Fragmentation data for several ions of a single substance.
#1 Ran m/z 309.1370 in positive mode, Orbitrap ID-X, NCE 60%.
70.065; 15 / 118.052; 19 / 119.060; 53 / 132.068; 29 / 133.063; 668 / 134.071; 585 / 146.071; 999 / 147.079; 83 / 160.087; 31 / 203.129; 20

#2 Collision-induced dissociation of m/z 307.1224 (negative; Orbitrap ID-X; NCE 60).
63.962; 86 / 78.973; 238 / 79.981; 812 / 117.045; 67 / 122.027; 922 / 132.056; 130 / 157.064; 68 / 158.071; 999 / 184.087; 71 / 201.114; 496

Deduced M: 308.1297 from 309.1370 as [M+H]+, 308.1297 from 307.1224 as [M-H]-.
So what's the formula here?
C14H20N4O2S
What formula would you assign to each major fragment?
from the [M+H]+ precursor, 147.079 C8H9N3+; 146.071 C8H8N3+; 134.071 C7H8N3+; 133.063 C7H7N3+; 119.060 C7H7N2+
Structure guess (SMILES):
CCCS(=O)(=O)N1CCN(c2nc3ccccc3[nH]2)CC1
